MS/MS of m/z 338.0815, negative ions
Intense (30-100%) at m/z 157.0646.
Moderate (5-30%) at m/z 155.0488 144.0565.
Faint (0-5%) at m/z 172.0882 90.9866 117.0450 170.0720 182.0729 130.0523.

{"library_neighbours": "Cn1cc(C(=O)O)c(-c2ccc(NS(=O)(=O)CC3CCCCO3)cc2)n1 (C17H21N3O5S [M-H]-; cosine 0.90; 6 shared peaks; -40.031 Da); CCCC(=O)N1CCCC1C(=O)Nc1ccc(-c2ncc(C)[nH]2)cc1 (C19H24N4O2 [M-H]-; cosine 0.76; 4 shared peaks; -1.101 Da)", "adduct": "[M-H]-", "neutral_mass": "339.0889", "candidate_formulas": "C14H17N3O5S (-0.3 ppm), C14H14F5NO3 (-1.8 ppm), C14H20ClF2NO2S (+4.8 ppm), C20H12F3NO (+4.9 ppm), C9H18ClF4N5S (-5.8 ppm); 86 CHNOPSFCl formulas within 10 ppm", "formula": "C14H17N3O5S", "groups": "carboxylic acid, methoxy, aniline nitrogen, sulfonamide, benzene ring, pyrazole", "smiles": "Cn1cc(C(=O)O)c(-c2ccc(NS(=O)(=O)CCOC)cc2)n1", "instrument": "Bruker timsTOF Pro 2", "collision_energy": "60 eV", "ccs": "183.4"}
